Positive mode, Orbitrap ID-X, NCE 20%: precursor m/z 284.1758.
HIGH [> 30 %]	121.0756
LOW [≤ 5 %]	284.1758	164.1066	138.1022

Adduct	[M+H]+
Candidate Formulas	C17H21N3O (+0.2 ppm), C9H25N5O3S (+2.5 ppm), C14H22FN3O2 (-3.8 ppm); 6 CHNOPSFCl formulas within 5 ppm
Formula	C17H21N3O
Fragments	121.0756 C7H9N2+
Rdbe	9
Smiles	c12[nH]ncc1CCCC2NC(=O)Cc1cccc(CC)c1
